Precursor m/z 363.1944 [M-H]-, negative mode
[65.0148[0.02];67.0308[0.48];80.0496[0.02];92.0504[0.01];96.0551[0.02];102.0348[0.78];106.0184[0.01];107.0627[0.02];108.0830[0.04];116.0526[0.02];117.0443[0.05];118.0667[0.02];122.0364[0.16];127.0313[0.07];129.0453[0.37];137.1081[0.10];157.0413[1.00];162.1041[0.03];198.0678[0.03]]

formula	C20H24N6O
smiles	Cc1nn(-c2ccccc2)cc1NC(=O)N1CCC(Cn2cccn2)CC1
instrument	Bruker timsTOF Pro 2
collision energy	60 eV
ccs	200.8
